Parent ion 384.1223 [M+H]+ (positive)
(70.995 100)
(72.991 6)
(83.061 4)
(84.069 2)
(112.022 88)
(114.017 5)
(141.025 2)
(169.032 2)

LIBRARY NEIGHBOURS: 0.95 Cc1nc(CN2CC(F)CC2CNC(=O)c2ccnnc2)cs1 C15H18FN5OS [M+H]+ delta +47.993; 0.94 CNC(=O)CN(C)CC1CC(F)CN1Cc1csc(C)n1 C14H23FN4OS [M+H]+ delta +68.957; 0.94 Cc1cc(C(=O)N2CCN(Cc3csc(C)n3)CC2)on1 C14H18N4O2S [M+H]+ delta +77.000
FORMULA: C15H16F3N7S
FRAGMENTS: 112.022 C5H6NS+; 83.061 C4H7N2+
SMILES: Cc1nc(CN2CCN(c3ccc4nnc(C(F)(F)F)n4n3)CC2)cs1
INSTRUMENT: Bruker timsTOF Pro 2
COLLISION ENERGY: 60 eV
CCS: 189.1
